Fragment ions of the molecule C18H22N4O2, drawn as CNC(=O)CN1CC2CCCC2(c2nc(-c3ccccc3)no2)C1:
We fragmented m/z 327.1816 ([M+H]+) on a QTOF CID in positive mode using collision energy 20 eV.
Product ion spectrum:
181.1348 Th / 44 (C10H17N2O+)
209.1296 Th / 5
268.1450 Th / 57 (C16H18N3O+)
327.1821 Th / 100 (C18H23N4O2+)
Collision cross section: 180.4
